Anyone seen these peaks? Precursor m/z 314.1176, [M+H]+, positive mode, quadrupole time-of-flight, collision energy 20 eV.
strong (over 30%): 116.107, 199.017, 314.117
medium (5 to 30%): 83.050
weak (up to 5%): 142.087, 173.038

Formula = C13H19N3O4S
Name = 1-(6-methanesulfonylpyridin-3-yl)-3-methyl-3-[(oxolan-3-yl)methyl]urea
Smiles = c1(NC(=O)N(C)CC2CCOC2)ccc(S(C)(=O)=O)nc1
